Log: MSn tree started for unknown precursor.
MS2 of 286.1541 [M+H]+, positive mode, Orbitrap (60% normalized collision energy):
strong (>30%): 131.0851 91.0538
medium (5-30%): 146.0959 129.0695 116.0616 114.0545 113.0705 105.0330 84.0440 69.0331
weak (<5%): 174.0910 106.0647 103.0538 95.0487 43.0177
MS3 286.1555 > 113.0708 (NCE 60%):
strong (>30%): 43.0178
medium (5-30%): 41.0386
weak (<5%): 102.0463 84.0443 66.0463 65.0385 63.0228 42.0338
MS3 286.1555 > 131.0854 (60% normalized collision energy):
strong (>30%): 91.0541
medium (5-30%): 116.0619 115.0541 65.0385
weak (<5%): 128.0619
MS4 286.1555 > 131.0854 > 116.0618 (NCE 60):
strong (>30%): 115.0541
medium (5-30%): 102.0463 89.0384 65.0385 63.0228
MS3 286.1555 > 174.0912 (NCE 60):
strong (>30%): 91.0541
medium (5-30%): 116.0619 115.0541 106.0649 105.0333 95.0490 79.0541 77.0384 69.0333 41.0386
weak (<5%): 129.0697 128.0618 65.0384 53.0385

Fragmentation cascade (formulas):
C16H20N3O2+ -(C11H11NO)-> C5H9N2O+
C16H20N3O2+ -(C6H9N3O2)-> C10H11+ -(CH3)-> C9H8+
C16H20N3O2+ -(C5H8N2O)-> C11H12NO+
{"formula": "C16H19N3O2", "smiles": "Cc1cc(CNC(=O)N2CCCC2c2ccccc2)no1"}
